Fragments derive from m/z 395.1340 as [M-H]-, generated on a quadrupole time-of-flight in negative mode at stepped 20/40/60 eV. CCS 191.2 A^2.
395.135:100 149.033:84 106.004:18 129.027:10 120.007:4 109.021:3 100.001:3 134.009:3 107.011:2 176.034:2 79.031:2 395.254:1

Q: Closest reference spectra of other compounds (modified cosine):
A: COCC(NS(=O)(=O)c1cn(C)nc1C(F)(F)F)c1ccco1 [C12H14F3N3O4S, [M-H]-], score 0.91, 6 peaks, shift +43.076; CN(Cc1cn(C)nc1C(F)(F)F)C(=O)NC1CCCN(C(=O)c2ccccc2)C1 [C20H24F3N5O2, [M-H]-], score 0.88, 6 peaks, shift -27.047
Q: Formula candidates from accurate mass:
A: C20H23ClF2N2O2 (-0.8 ppm), C18H19F3N4O3 (+0.9 ppm), C11H22FN8O5P (-5.6 ppm), C11H24F3N4O6P (+6.9 ppm), C14H23F3N6S2 (+8.8 ppm); 145 CHNOPSFCl formulas within 10 ppm
Q: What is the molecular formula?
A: C18H19F3N4O3
Q: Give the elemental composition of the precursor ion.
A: C18H18F3N4O3-
Q: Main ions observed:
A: 149.033 C5H4F3N2-, 129.027 C5H3F2N2-, 120.007 C4HF3N-
Q: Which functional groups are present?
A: amide, benzene ring, morpholine, pyrazole, trifluoromethyl
Q: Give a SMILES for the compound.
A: c1cc(C)c(C(=O)N2CCOCC2)cc1NC(=O)c1cnn(C)c1C(F)(F)F
Q: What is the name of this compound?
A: 1-methyl-N-[4-methyl-3-(morpholine-4-carbonyl)phenyl]-5-(trifluoromethyl)-1H-pyrazole-4-carboxamide
